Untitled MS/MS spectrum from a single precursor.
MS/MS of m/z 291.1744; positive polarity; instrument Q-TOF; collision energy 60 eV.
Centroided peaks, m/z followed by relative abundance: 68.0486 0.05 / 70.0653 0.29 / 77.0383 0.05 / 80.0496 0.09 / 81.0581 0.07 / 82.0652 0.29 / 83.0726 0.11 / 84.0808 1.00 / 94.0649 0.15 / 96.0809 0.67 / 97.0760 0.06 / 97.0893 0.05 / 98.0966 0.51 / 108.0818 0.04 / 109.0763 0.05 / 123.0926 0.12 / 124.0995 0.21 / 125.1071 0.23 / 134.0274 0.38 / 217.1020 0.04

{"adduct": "[M+H]+", "formula": "C13H26N2O3S", "groups": "alcohol, tertiary amine, sulfonamide, piperidine", "smiles": "CC(C)(O)CCN1CCCC(N2CCCS2(=O)=O)C1"}
